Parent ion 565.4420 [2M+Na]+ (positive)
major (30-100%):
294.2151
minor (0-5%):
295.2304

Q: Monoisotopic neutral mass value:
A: 271.2260
Q: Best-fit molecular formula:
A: C14H29N3O2
Q: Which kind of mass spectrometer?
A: Bruker timsTOF Pro 2
Q: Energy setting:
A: 40 eV
Q: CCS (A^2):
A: 261.8
